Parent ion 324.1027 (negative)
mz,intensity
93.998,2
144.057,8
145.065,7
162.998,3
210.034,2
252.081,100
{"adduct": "[M-H]-", "candidate_formulas": "C14H19N3O4S (+1.1 ppm), C15H15N7S (-3.0 ppm), C12H24NO5PS (-4.0 ppm), C13H24ClNO4S (-4.6 ppm), C18H11N7 (+7.3 ppm); 56 CHNOPSFCl formulas within 10 ppm", "formula": "C14H19N3O4S", "smiles": "CC(C)n1ncc2cc(S(=O)(=O)N(C)CCC(=O)O)ccc21", "name": "3-[N-methyl-1-(propan-2-yl)-1H-indazole-5-sulfonamido]propanoic acid", "instrument": "Bruker timsTOF Pro 2", "collision_energy": "stepped 20/40/60 eV", "ccs": "180.7"}
